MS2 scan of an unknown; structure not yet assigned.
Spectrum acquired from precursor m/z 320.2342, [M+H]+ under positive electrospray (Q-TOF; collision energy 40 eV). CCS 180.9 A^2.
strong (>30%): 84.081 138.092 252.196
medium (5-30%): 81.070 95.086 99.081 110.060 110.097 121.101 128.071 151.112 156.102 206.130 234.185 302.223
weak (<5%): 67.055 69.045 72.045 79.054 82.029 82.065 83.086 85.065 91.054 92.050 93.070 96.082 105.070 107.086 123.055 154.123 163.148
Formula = C18H29N3O2
Groups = amide; alcohol; piperidine; imidazole
Smiles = C1CCC(O)(CC2CCCCN2C(=O)CCn2ccnc2)CC1
Name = 1-{2-[(1-hydroxycyclohexyl)methyl]piperidin-1-yl}-3-(1H-imidazol-1-yl)propan-1-one
